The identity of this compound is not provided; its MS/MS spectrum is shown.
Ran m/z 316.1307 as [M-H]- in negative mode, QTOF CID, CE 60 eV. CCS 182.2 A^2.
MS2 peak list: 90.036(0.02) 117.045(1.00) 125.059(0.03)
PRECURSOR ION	C16H18N3O4-
FORMULA	C16H19N3O4
RDBE	9
SMILES	O=C(NCC(C(=O)O)C1CCOCC1)c1cn2ccccc2n1
